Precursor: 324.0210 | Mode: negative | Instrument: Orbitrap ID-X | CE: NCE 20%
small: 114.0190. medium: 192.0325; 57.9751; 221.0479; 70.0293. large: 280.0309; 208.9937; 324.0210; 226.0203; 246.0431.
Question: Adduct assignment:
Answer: [M-H]-
Question: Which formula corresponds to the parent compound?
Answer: C13H12ClN3O3S
Question: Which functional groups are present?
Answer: carboxylic acid, thioether, benzene ring, aryl chloride
Question: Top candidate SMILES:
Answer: CC(=NNC1=NC(=O)C(CC(=O)O)S1)c1ccc(Cl)cc1
